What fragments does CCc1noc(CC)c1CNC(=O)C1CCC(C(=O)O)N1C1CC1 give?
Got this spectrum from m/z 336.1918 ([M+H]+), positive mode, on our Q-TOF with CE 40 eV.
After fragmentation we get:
68.0496 18
70.0654 3
80.0496 6
81.0703 3
82.0652 16
108.0812 31
110.0604 100
110.0966 44
113.0711 2
114.0546 3
126.0918 6
138.0917 13
153.1022 5
154.0867 96
155.1176 2
290.1854 2
